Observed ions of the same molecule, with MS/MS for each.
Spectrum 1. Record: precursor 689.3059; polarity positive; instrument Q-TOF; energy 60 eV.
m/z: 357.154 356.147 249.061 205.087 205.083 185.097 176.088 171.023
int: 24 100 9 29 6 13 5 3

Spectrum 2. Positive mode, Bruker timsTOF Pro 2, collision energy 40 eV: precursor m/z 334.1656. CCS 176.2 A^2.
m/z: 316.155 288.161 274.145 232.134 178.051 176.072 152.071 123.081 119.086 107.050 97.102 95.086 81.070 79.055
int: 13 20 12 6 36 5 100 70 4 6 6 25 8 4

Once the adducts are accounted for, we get 333.1583 from 689.3059 as [2M+Na]+; 333.1583 from 334.1656 as [M+H]+.
Q: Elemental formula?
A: C18H23NO5
Q: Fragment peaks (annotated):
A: from the [M+H]+ precursor, 288.161 C17H22NO3+, 178.051 C9H8NO3+, 152.071 C8H10NO2+, 123.081 C8H11O+, 95.086 C7H11+
Q: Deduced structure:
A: O=C(O)CC1(CC(=O)Nc2cccc3c2OCCO3)CCCCC1
